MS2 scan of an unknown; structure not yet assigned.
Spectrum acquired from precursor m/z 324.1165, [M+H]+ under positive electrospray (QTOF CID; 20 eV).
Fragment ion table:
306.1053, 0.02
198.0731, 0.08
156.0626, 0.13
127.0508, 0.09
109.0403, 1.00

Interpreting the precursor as [M+H]+ gives M = 324.1165 - 1.0073, i.e. 323.1092 Da.
53 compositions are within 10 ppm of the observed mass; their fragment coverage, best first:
C12H16F3N3O4 -0.2 ppm, 100%
C10H13N9O4 +0.5 ppm, 100%
C15H15F2N3O3 +3.3 ppm, 100%
NOTE: C15H15F2N3O3 and C10H13N9O4 tie on coverage -> reporting C15H15F2N3O3 (+3.3 ppm, RDBE 9)
Sub-formulas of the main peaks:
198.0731 C10H10F2NO+, loss of C5H6N2O2
156.0626 C8H8F2N+, loss of C7H8N2O3
Compound: c1(CN(CCC(=O)O)C(=O)c2cnn(C)c2)cccc(F)c1F; Formula: C15H15F2N3O3
